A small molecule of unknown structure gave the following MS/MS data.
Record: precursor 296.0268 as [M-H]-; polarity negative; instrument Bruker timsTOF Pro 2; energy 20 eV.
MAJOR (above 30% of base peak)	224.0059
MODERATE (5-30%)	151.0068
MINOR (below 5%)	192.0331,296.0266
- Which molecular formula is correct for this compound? C12H12ClN3O2S
- Elucidated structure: CN(CCC(=O)O)c1nnc(-c2ccccc2Cl)s1
